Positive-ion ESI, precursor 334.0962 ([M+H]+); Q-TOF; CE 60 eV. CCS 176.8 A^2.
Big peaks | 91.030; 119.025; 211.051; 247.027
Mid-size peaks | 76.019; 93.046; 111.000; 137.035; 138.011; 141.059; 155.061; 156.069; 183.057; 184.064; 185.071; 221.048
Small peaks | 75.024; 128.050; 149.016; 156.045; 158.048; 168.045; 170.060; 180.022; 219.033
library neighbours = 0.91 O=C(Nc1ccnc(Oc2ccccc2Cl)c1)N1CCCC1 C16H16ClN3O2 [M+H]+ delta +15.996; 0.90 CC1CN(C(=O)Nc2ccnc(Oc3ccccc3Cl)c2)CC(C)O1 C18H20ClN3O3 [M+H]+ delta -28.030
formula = C16H16ClN3O3
precursor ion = C16H17ClN3O3+
groups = alcohol; urea; benzene ring; pyridine; aryl chloride
smiles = O=C(Nc1ccnc(Oc2ccccc2Cl)c1)N1CCC1CO
